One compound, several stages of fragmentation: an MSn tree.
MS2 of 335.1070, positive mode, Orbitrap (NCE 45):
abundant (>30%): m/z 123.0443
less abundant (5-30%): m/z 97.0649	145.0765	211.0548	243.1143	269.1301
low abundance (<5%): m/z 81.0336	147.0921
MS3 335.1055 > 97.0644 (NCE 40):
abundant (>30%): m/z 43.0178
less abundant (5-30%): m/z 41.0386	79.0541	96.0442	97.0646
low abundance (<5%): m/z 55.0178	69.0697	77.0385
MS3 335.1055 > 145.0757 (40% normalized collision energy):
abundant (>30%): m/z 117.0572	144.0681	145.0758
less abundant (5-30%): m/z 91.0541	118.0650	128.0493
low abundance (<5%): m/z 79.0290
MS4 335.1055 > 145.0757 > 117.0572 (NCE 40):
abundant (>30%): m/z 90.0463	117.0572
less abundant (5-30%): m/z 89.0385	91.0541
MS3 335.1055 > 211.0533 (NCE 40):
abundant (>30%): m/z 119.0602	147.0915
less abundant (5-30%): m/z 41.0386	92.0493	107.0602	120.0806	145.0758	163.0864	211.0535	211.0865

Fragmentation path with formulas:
C16H19N2O4S+ -(C10H10N2O3S)-> C6H9O+
C16H19N2O4S+ -(C7H10O4S)-> C9H9N2+ -(CH2N)-> C8H7N+
C16H19N2O4S+ -(C7H8O2)-> C9H11N2O2S+
- Ionization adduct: [M+H]+
- Formula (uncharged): C16H18N2O4S
- In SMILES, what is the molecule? Cc1cc(C(=O)Nc2ccc(N3CCCS3(=O)=O)cc2)c(C)o1
